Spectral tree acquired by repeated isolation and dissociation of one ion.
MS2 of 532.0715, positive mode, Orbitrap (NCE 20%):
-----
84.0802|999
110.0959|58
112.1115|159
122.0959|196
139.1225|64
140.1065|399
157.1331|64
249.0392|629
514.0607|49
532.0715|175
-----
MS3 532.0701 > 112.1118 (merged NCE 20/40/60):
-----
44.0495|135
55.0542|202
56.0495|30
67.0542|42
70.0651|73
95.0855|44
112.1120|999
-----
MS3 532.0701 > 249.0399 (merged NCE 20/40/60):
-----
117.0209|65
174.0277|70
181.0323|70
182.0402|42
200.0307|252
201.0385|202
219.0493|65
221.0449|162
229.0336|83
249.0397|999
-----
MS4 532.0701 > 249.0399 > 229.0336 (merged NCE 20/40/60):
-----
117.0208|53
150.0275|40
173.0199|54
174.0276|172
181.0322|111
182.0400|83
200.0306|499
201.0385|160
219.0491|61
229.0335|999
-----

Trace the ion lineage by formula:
C21H22F3IN3O2+ -(C14H8F3IN2O2)-> C7H14N+
C21H22F3IN3O2+ -(C8H16IN2O)-> C13H6F3NO+ -(FH)-> C13H5F2NO+
1. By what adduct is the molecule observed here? [M+H]+
2. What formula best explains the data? C21H21F3IN3O2
3. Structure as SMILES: O=C(c1ccc(F)c(F)c1Nc1ccc(I)cc1F)N1CC(O)(C2CCCCN2)C1
4. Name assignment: Cobimetinib
